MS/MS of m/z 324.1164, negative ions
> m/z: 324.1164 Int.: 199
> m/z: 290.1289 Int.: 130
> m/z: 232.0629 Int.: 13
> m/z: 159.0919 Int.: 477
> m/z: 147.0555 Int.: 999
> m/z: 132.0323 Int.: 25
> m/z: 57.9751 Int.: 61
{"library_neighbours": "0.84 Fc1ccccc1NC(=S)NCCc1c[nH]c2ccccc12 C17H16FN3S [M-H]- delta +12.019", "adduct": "[M-H]-", "formula": "C18H19N3OS", "precursor_ion": "C18H18N3OS-", "smiles": "COc1ccc(NC(=S)NCCc2c[nH]c3ccccc23)cc1", "instrument": "Orbitrap ID-X", "collision_energy": "NCE 15%"}
